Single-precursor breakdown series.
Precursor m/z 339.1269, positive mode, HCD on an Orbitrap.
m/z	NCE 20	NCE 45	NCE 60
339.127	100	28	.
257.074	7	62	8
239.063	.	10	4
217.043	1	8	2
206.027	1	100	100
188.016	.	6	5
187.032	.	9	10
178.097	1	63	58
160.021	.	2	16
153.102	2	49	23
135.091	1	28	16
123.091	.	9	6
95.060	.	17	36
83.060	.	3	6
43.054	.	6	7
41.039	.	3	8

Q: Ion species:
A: [M+H]+
Q: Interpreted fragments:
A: 257.074 C14H13N2OS+, 239.063 C14H11N2S+, 178.097 C9H12N3O+, 160.021 C9H6NS+, 135.091 C8H11N2+, 95.060 C5H7N2+
Q: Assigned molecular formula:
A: C18H18N4OS
Q: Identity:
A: 4-{3-[(4-methyl-1H-pyrazol-1-yl)methyl]azetidine-1-carbonyl}-2-phenyl-1,3-thiazole
Q: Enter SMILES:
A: C1C(Cn2cc(C)cn2)CN1C(=O)c1csc(-c2ccccc2)n1
